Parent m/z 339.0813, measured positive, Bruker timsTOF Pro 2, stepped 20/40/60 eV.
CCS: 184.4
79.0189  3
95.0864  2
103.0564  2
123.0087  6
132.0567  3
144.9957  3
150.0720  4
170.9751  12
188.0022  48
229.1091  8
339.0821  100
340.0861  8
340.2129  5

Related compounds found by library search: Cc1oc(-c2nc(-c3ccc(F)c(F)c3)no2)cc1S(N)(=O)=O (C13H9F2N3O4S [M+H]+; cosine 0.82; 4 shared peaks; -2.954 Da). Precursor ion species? [M+H]+. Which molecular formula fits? C15H15FN2O4S. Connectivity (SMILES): Cc1oc(C(=O)Nc2ccc(C3CC3)c(F)c2)cc1S(N)(=O)=O.
